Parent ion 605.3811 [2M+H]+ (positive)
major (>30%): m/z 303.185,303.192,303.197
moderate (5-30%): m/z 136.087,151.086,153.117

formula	C15H22N6O
smiles	Cc1nnc2n1CC(NC(=O)c1cc(CC(C)C)n[nH]1)CC2
instrument	Bruker timsTOF Pro 2
collision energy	40 eV
ccs	259.1
